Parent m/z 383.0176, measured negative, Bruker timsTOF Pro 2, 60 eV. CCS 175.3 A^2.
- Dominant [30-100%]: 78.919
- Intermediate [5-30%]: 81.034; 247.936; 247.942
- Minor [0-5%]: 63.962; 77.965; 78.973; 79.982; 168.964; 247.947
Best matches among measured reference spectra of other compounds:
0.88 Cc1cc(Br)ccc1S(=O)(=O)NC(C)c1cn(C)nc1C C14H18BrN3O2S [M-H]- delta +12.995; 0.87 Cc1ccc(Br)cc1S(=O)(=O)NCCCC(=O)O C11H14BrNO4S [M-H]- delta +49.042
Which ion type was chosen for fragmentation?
[M-H]-
Write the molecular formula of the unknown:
C14H17BrN4O2S
Write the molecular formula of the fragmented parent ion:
C14H16BrN4O2S-
Peak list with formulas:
78.919 Br-
SMILES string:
Cc1cc(Br)ccc1S(=O)(=O)N1CCCCC1c1nc[nH]n1
